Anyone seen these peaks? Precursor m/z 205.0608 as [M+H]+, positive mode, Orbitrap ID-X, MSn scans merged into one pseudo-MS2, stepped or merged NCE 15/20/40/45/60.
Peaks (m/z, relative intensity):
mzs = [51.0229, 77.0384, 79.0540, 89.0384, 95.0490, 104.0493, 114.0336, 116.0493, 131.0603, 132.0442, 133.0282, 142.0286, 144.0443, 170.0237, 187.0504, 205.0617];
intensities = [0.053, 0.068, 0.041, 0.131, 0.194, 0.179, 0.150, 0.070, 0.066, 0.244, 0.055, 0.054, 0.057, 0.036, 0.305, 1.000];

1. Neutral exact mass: 204.0535
2. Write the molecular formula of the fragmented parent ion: C10H9N2O3+
3. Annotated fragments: 187.0504 C10H7N2O2+; 132.0442 C8H6NO+; 131.0603 C8H7N2+; 116.0493 C8H6N+; 114.0336 C8H4N+; 104.0493 C7H6N+; 89.0384 C7H5+; 77.0384 C6H5+
4. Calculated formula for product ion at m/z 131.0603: C8H7N2+
5. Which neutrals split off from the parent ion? H2O (water) to 187.0504
6. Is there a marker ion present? 77.0384 = phenyl
7. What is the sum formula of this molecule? C10H8N2O3
8. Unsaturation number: 8
9. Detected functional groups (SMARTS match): carboxylic acid; lactam; benzene ring
10. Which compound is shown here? 5-oxo-4-phenyl-4,5-dihydro-1H-pyrazole-3-carboxylic acid
11. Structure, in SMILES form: O=C(O)C1=NNC(=O)C1c1ccccc1
